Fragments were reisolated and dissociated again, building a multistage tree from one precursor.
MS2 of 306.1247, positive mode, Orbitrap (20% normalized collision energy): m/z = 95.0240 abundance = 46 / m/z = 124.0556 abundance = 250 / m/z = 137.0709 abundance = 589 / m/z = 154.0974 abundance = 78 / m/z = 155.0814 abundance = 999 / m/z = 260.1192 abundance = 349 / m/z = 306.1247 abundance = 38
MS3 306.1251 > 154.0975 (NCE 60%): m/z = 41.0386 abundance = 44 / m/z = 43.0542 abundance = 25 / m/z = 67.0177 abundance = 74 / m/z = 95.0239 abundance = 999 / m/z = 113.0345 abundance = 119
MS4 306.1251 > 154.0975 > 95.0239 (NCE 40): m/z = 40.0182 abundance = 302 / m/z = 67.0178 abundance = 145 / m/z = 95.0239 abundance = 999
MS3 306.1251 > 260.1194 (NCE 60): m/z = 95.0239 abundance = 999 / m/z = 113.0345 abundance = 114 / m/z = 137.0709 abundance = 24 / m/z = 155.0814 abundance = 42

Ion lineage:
C15H17FN3O3+ -(C8H5FO2)-> C7H12N3O+ -(C3H9N)-> C4H3N2O+
C15H17FN3O3+ -(CH2O2)-> C14H15FN3O+
Adduct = [M+H]+
Formula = C15H16FN3O3
Smiles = CC(C)n1ccc(C(=O)NC(C(=O)O)c2ccccc2F)n1
